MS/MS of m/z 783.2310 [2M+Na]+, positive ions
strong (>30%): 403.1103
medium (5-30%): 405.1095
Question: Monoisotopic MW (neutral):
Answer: 380.1206
Question: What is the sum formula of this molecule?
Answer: C18H21FN2O4S
Question: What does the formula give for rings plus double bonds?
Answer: 9
Question: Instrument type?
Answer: Bruker timsTOF Pro 2
Question: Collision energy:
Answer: 20 eV
Question: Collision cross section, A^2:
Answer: 256.5
